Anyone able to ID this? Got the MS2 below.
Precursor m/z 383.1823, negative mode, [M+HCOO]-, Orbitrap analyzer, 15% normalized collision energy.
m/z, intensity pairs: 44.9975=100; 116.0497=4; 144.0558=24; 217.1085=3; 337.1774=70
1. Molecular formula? C18H22N6O
2. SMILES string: Cc1c(C(=O)NCCn2cc(-c3ccccc3)nn2)cnn1C(C)C
